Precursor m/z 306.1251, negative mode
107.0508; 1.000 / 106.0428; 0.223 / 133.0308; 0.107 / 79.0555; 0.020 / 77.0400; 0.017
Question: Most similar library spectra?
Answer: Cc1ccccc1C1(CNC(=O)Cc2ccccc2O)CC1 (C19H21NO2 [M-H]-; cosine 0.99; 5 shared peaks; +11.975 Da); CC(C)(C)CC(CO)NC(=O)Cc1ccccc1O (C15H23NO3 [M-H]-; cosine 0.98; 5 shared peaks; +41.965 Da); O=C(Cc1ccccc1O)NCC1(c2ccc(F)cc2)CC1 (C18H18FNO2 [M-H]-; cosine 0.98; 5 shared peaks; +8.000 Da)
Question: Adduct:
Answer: [M-H]-
Question: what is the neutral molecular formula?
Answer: C18H17N3O2
Question: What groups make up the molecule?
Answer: amide; phenol; benzene ring; pyrazole
Question: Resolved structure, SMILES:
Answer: O=C(Cc1ccccc1O)NCc1ccc(-n2cccn2)cc1
Question: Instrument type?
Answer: Bruker timsTOF Pro 2
Question: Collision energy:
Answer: 60 eV
Question: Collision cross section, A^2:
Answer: 176.8
